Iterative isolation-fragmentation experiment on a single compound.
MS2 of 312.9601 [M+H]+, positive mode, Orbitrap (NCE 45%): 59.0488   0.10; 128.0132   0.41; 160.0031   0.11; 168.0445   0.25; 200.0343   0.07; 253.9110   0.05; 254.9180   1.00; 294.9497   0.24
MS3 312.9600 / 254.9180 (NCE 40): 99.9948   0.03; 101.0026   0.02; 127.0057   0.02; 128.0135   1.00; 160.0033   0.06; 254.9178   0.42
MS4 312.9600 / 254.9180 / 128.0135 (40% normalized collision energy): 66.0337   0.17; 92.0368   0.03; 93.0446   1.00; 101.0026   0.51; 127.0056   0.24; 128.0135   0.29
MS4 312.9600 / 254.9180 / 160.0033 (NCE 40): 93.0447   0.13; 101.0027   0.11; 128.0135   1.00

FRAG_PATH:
C8H11ClIN2O+, minus C3H6O gives C5H5ClIN2+, minus I gives C5H5ClN2+
What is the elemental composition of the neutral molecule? C8H10ClIN2O
Structure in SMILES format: CC(CO)Nc1cc(I)c(Cl)cn1
